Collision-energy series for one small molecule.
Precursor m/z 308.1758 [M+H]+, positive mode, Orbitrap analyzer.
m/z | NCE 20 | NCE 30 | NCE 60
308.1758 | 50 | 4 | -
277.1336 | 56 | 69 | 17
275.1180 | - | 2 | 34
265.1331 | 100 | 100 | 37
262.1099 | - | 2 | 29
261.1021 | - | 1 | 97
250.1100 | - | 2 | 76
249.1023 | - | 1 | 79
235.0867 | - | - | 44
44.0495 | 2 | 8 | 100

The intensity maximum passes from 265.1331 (C17H17N2O+) at low energy to 44.0495 (C2H6N+) at high energy.
Fragments	277.1336 C18H17N2O+; 275.1180 C18H15N2O+; 265.1331 C17H17N2O+; 262.1099 C17H14N2O+; 261.1021 C17H13N2O+; 250.1100 C16H14N2O+; 249.1023 C16H13N2O+; 235.0867 C15H11N2O+
Formula	C19H21N3O
Class	Organoheterocyclic compounds / Benzazepines
Smiles	CN1CCC(=C2c3ccccc3CCn3c(C=O)cnc32)CC1
Name	Alcaftadine
